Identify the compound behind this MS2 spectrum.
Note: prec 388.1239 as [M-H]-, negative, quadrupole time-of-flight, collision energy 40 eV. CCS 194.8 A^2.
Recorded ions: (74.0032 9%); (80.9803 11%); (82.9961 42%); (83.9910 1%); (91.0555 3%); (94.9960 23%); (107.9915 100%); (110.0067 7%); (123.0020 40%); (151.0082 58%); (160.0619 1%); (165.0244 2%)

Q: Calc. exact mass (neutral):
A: 389.1310
Q: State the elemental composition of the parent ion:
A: C21H18N5OS-
Q: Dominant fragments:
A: 151.0082 C5H3N4S-, 82.9961 C4H3S-, 80.9803 C4HS-
Q: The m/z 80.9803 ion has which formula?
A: C4HS-
Q: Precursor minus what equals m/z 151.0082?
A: C16H15NO
Q: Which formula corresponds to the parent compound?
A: C21H19N5OS
Q: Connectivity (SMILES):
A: O=C(Cn1nnc(-c2cccs2)n1)NC(Cc1ccccc1)c1ccccc1
Q: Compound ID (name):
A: N-(1,2-diphenylethyl)-2-[5-(thiophen-2-yl)-2H-1,2,3,4-tetrazol-2-yl]acetamide
